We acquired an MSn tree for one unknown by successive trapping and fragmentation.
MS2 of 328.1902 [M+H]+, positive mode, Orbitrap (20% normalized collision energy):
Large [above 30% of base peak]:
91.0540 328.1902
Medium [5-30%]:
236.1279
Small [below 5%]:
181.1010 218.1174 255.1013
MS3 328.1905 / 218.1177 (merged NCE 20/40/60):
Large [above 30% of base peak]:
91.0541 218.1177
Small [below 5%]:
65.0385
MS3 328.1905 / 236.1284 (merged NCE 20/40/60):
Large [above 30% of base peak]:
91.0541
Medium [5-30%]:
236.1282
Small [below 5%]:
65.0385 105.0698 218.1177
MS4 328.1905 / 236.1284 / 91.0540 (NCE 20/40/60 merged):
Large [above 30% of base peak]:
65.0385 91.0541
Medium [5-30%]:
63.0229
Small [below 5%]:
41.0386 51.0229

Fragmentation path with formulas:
C20H26NO3+, minus C7H10O gives C13H16NO2+
C20H26NO3+, minus C7H8 gives C13H18NO3+, minus C6H11NO3 gives C7H7+
Formula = C20H25NO3
Smiles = OCC1CN(Cc2ccccc2)CC(COCc2ccccc2)O1
